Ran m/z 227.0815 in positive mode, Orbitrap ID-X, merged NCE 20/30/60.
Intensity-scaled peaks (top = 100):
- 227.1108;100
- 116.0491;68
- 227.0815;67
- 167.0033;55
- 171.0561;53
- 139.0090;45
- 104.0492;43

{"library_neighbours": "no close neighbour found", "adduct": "[M+H-H2O]+", "formula": "C13H12N2O3", "smiles": "O=C(O)c1nc(-c2ccccc2)n2c1COCC2"}
